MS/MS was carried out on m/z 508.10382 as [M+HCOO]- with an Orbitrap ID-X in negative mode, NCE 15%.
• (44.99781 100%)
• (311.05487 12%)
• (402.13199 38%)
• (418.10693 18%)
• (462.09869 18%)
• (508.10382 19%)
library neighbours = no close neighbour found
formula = C24H19BFNO5S
fragments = 462.09869 C24H18BFNO5S-, 418.10693 C23H18BFNO3S-, 402.13199 C23H18BFNO4-
neutral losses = CH2O2 (formic acid from the adduct) to 462.09869
rdbe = 16
smiles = O=C1SC(=Cc2ccc(OCc3cccc(B(O)O)c3)cc2)C(=O)N1Cc1ccc(F)cc1
